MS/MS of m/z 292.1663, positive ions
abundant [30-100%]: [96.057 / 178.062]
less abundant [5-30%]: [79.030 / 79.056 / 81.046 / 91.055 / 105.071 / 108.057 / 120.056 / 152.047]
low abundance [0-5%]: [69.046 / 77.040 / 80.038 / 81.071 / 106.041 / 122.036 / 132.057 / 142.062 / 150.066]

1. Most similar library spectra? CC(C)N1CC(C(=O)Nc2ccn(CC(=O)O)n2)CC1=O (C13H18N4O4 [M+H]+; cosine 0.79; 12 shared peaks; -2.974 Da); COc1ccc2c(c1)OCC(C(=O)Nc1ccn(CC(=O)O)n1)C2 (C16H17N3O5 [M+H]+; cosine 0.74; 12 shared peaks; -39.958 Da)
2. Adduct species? [M+H]+
3. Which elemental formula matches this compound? C15H21N3O3
4. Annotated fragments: 178.062 C8H8N3O2+, 152.047 C6H6N3O2+, 96.057 C4H6N3+, 91.055 C7H7+, 81.046 C4H5N2+
5. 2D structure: O=C(O)Cn1ccc(NC(=O)C2CC2C2CCCCC2)n1
6. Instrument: Bruker timsTOF Pro 2
7. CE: 60 eV
8. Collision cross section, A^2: 179.5
